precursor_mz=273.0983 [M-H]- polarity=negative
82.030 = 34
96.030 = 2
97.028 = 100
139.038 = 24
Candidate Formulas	C12H18O7 (+1.2 ppm), C13H14N4O3 (-3.7 ppm), C7H20FN4O2PS (+9.9 ppm); 28 CHNOPSFCl formulas within 10 ppm
Formula	C13H14N4O3
Smiles	Cc1cc(NC(=O)NCc2cccc(C(N)=O)c2)no1
Name	3-({[(5-methyl-1,2-oxazol-3-yl)carbamoyl]amino}methyl)benzamide
Instrument	Bruker timsTOF Pro 2
Collision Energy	40 eV
Ccs	163.8
